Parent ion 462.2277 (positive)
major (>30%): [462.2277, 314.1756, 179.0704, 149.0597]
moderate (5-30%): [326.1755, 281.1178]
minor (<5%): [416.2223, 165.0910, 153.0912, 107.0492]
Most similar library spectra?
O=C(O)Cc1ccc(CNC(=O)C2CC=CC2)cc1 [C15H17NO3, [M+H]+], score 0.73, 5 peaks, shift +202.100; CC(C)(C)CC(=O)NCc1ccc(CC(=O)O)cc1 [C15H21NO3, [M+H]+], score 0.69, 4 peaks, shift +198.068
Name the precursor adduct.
[M+H]+
Which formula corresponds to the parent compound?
C28H31NO5
Assigned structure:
c1cc(CC(=O)O)ccc1CN(CCCc1ccccc1)C(=O)c1cc(OC)c(C)c(OC)c1
MS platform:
Orbitrap ID-X
CE:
20% (normalized)
